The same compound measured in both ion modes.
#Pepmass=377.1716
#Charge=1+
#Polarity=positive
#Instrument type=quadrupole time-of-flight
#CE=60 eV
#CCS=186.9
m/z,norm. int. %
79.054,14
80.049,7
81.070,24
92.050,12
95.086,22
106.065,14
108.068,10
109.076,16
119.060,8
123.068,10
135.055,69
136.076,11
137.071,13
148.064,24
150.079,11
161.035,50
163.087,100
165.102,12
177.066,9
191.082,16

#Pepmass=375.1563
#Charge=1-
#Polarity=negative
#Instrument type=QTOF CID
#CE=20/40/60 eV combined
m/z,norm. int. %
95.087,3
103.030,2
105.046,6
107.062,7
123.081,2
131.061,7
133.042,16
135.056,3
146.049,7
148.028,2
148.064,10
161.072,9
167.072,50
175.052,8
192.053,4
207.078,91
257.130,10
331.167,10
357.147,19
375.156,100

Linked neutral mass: 376.1643 from 377.1716 as [M+H]+, 376.1636 from 375.1563 as [M-H]-
Formula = C19H24N2O6
Fragments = from the [M-H]- precursor, 357.147 C19H21N2O5-; 207.078 C10H11N2O3-; 167.072 C9H11O3-; 148.064 C8H8N2O-; 133.042 C7H5N2O-
Name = 1-({[3-methoxy-4-(2-oxo-1,3-oxazolidin-3-yl)phenyl]carbamoyl}methyl)cyclohexane-1-carboxylic acid
Smiles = COc1cc(NC(=O)CC2(C(=O)O)CCCCC2)ccc1N1CCOC1=O
